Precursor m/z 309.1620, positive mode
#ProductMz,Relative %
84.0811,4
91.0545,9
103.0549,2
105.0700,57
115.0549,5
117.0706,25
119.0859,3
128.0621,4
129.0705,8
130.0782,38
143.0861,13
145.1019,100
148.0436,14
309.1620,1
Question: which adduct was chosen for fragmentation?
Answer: [M+H]+
Question: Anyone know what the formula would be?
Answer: C16H24N2O2S
Question: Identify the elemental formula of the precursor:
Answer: C16H25N2O2S+
Question: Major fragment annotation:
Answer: 148.0436 C5H10NO2S+; 145.1019 C11H13+; 130.0782 C10H10+; 117.0706 C9H9+; 105.0700 C8H9+
Question: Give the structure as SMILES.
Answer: Cc1ccc(C(NCCN2CCCS2(=O)=O)C2CC2)cc1
Question: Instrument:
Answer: Bruker timsTOF Pro 2
Question: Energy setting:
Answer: 40 eV
Question: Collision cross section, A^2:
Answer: 175.2
